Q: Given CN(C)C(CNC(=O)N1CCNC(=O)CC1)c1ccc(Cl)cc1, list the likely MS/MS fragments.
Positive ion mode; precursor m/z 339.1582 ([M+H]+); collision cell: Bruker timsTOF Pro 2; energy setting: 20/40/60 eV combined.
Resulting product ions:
**above 30% of base peak** 99.0557 [C4H7N2O+] 294.1004 [C14H17ClN3O2+] 339.1584 [C16H24ClN4O2+]
**5-30%** 86.0605 [C4H8NO+] 87.0565 [C3H7N2O+] 115.0869 [C5H11N2O+] 141.0661 [C6H9N2O2+] 154.0421 [C8H9ClN+]
**below 5%** 70.0294 [C3H4NO+] 73.0766 [C3H9N2+] 98.0605 [C5H8NO+] 117.0578 [C8H7N+] 119.0734 [C8H9N+] 162.0108 [C9H5ClN+] 180.0213 [C9H7ClNO+] 223.0638 [C11H12ClN2O+] 225.0791 [C11H14ClN2O+] 277.0741 [C14H14ClN2O2+]
Ion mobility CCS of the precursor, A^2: 176.4
